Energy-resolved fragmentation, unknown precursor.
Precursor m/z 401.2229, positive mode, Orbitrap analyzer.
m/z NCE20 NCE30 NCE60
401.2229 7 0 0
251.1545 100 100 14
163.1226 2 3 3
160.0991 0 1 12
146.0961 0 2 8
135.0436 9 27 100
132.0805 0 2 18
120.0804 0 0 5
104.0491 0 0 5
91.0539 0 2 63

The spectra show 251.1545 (C17H19N2+) as the strongest signal at low energy, with 135.0436 (C8H7O2+) taking its place at high energy.
So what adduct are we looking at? [M+H]+
Which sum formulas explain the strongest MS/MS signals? 251.1545 C17H19N2+, 160.0991 C10H12N2+, 135.0436 C8H7O2+, 132.0805 C9H10N+, 91.0539 C7H7+
Elemental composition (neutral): C26H28N2O2
Structural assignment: COc1ccc(C(=O)CC(c2ccccc2)N2CCN(c3ccccc3)CC2)cc1
